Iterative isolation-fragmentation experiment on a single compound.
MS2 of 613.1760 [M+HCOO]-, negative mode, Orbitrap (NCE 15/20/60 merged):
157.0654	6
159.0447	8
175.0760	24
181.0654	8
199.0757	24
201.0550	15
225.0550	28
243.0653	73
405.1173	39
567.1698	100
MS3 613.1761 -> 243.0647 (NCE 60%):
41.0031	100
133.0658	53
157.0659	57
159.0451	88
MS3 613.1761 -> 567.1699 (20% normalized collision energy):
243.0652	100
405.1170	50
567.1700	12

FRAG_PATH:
C27H33O16- -(C13H22O12)-> C14H11O4-
C27H33O16- -(CH2O2)-> C26H31O14-
Molecular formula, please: C26H32O14
What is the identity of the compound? Mulberroside A
Q: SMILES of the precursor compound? c1(C=Cc2cc(O)cc(OC3OC(CO)C(O)C(O)C3O)c2)ccc(OC2OC(CO)C(O)C(O)C2O)cc1O
